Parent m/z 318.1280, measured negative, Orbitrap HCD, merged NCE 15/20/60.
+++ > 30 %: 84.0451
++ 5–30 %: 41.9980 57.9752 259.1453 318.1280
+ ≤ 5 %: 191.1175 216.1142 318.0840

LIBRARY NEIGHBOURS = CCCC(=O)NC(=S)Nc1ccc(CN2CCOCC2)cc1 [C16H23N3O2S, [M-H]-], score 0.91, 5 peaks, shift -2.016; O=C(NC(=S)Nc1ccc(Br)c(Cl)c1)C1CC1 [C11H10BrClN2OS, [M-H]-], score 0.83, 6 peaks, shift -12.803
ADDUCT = [M-H]-
NEUTRAL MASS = 319.1354
FORMULA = C16H21N3O2S
RDBE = 8
SMILES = CCN(CC)C(=O)c1cccc(NC(=S)NC(=O)C2CC2)c1
